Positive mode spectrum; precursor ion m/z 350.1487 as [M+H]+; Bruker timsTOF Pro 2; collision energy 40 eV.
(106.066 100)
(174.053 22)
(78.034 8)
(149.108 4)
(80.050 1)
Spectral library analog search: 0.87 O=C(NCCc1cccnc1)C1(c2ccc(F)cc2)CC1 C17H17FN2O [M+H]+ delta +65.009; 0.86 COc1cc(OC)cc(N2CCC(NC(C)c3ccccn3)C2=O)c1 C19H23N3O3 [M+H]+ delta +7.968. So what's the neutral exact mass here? 349.1402. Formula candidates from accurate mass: C18H18F3N3O (+3.5 ppm), C13H19N9OS (-5.5 ppm), C10H20FN9O2S (-8.7 ppm), C12H23ClF3N3O3 (+9.8 ppm); 62 CHNOPSFCl formulas within 10 ppm. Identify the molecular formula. C18H18F3N3O. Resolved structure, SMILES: CC(NC1CCN(c2ccc(C(F)(F)F)cc2)C1=O)c1ccccn1.
